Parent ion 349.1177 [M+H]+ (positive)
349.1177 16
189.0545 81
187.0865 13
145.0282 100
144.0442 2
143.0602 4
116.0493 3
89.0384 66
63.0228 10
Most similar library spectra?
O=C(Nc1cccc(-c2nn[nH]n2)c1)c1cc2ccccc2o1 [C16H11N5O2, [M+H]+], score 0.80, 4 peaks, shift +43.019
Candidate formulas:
C12H26ClFN2O2S2 (-1.2 ppm), C20H16N2O4 (-1.7 ppm), C21H17FN2S (+2.2 ppm); 48 CHNOPSFCl formulas within 5 ppm
Formula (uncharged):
C20H16N2O4
Moieties:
ester, benzene ring, furan, pyrimidine
Give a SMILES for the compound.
Cc1nc2ccccc2c(=O)n1CCOC(=O)c1cc2ccccc2o1
Instrument:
Orbitrap ID-X, MSn scans merged into one pseudo-MS2
Which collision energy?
merged NCE 20/30/40/60
